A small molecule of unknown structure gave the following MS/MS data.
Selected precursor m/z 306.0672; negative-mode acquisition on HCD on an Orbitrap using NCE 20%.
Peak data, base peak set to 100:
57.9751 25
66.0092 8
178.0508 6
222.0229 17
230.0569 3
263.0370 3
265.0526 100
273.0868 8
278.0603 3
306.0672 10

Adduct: [M-H]-
Formula: C12H13N5O3S
Groups: methoxy; benzene ring
Smiles: COc1cc(-c2nnc3sc(N)nn23)cc(OC)c1OC
